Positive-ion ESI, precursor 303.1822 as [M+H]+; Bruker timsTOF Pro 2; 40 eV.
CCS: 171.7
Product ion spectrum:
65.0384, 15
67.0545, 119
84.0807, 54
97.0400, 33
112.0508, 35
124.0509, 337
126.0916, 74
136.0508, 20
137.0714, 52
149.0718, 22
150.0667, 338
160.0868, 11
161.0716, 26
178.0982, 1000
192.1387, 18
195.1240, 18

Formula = C16H22N4O2
Groups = amide, piperidine
Smiles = O=C(CC1C=CCC1)NC1CCCN(c2ncc[nH]c2=O)C1
